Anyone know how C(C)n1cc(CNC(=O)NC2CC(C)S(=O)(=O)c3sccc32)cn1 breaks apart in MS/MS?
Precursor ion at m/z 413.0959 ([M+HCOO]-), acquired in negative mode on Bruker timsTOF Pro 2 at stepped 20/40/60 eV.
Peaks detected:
strong (>30%): 367.0899 [C15H19N4O3S2-] 152.0537 [C8H10NS-] 303.1284 [C15H19N4OS-]
medium (5-30%): 82.9953 [C4H3S-] 150.0672 [C7H8N3O-]
weak (<5%): 413.0949 369.0865
Ion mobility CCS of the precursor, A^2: 194.8
